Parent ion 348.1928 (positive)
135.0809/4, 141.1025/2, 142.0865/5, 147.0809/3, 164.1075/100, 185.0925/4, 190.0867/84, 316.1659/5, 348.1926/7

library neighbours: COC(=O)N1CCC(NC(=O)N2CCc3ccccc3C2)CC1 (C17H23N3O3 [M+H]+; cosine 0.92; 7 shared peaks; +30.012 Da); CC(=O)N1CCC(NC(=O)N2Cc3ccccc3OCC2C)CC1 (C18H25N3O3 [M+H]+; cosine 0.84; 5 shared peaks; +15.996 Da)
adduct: [M+H]+
candidate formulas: C18H25N3O4 (+2.9 ppm), C13H26ClN7O2 (+5.4 ppm), C23H25NO2 (-8.7 ppm); 35 CHNOPSFCl formulas within 10 ppm
formula: C18H25N3O4
smiles: COC(=O)N1CCC(NC(=O)N2CCc3ccc(OC)cc3C2)CC1
instrument: Bruker timsTOF Pro 2
collision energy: 20 eV
ccs: 186.1
